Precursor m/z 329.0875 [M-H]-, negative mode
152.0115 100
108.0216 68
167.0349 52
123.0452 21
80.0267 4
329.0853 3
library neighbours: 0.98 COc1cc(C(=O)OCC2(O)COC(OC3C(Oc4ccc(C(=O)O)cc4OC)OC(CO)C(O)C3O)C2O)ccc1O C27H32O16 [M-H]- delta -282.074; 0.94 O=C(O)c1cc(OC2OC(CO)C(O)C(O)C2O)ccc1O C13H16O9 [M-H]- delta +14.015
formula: C14H18O9
neutral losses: C6H10O5 (an anhydrohexose) to 167.0349
rdbe: 6
class: Tannins / Hydrolyzable tannins
np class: Shikimates and Phenylpropanoids; Phenolic acids (C6-C1)
smiles: COc1cc(C(=O)O)ccc1OC1OC(CO)C(O)C(O)C1O
name: VANILLIC ACID 4-BETA-D-GLUCOSIDE
reported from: Picea glauca, Picea abies and others
instrument: Orbitrap ID-X, MSn scans merged into one pseudo-MS2
collision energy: NCE 15/20/40/60 merged
